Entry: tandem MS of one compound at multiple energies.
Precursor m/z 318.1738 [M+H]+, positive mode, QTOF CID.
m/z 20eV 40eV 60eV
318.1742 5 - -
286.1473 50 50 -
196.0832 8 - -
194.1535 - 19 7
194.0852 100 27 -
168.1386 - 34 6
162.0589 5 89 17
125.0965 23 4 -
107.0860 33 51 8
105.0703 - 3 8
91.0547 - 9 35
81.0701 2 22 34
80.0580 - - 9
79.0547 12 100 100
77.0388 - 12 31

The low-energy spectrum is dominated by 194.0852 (C7H16NO3S+), the high-energy spectrum by 79.0547 (C6H7+).
FRAGMENTS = 286.1473 C14H24NO3S+, 194.1535 C12H20NO+, 194.0852 C7H16NO3S+, 168.1386 C10H18NO+, 162.0589 C6H12NO2S+, 125.0965 C8H13O+, 107.0860 C8H11+, 91.0547 C7H7+
FORMULA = C15H27NO4S
SMILES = COCCN(C(=O)CCC1CCCC1)C1CCS(=O)(=O)C1
